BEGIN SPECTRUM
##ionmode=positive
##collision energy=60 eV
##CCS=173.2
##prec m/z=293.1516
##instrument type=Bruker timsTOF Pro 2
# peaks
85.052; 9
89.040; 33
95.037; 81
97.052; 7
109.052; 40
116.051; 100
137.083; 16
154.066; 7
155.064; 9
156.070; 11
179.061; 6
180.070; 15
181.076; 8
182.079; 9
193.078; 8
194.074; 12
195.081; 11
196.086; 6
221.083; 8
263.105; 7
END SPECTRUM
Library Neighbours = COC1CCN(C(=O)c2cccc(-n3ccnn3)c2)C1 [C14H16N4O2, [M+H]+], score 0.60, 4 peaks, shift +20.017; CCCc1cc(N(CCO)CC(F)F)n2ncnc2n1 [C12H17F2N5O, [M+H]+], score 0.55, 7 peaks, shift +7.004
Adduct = [M+H]+
Formula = C16H16N6
Rdbe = 12
Groups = aniline nitrogen; benzene ring; indole; pyrimidine
Smiles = CCCc1cc(Nc2ccc3[nH]ccc3c2)n2ncnc2n1
